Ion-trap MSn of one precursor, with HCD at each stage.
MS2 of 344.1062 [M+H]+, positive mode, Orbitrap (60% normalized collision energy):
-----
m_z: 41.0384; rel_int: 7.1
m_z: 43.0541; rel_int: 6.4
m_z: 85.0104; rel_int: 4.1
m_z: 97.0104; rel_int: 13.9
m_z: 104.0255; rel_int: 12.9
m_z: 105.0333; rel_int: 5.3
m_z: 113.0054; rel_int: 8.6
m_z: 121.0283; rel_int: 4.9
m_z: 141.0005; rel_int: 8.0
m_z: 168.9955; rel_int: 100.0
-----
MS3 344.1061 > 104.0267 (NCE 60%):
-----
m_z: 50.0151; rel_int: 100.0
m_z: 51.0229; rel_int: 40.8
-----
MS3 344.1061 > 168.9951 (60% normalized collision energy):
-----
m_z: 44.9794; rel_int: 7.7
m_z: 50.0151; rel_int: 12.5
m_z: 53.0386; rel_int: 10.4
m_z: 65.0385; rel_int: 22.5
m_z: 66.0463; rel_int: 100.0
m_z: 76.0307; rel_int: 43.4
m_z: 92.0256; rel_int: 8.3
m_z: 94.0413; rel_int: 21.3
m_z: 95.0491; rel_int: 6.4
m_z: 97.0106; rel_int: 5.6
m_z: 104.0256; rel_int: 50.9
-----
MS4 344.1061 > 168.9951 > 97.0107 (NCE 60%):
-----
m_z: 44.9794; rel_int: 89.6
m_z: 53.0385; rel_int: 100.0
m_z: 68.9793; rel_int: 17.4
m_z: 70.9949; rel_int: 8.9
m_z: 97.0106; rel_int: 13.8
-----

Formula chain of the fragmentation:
C17H18N3O3S+ -(C10H13N3)-> C7H5O3S+ -(C2O3)-> C5H5S+
1. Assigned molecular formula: C17H17N3O3S
2. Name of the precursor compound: N-(1H-1,3-benzodiazol-2-yl)-2-(propane-1-sulfonyl)benzamide
3. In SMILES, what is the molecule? CCCS(=O)(=O)c1ccccc1C(=O)Nc1nc2ccccc2[nH]1
